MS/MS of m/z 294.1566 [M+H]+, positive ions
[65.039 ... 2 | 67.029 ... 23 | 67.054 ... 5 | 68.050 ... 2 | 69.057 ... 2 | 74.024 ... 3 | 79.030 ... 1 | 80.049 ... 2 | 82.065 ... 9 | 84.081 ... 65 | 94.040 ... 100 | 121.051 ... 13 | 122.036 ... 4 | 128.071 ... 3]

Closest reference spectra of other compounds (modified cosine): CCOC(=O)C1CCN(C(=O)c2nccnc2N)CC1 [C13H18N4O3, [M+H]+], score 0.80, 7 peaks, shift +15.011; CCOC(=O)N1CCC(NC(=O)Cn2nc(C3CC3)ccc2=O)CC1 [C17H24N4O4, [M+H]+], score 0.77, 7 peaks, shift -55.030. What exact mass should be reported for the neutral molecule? 293.1488. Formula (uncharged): C13H19N5O3. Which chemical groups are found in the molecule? amide, carbamate, piperidine. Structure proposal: CCOC(=O)N1CCC(NC(=O)c2nccnc2N)CC1. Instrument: Bruker timsTOF Pro 2. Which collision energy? 60 eV. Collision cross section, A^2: 161.3.
